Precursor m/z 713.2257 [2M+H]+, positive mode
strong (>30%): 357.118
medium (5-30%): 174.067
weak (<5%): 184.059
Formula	C15H15F3N4O3
Groups	carboxylic acid; amide; pyrrolidine; pyrazole; pyrimidine; trifluoromethyl
Smiles	Cc1cc2ncc(C(=O)N3CCC(C(=O)O)(C(F)(F)F)C3)c(C)n2n1
Name	1-{2,7-dimethylpyrazolo[1,5-a]pyrimidine-6-carbonyl}-3-(trifluoromethyl)pyrrolidine-3-carboxylic acid
Instrument	Bruker timsTOF Pro 2
Collision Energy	stepped 20/40/60 eV
Ccs	252.3
